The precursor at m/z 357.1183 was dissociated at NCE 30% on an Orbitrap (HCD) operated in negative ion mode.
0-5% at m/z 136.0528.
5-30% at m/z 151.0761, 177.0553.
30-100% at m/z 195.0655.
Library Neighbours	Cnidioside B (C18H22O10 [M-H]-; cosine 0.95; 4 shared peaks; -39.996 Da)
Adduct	[M-H]-
Formula	C16H22O9
Class	Organic oxygen compounds > Organooxygen compounds > Carbohydrates and carbohydrate conjugates
Smiles	COc1ccc(CCC(=O)O)c(OC2OC(CO)C(O)C(O)C2O)c1
Name	3-(2-Glucosyloxy-4-Methoxyphenyl)propanoic acid
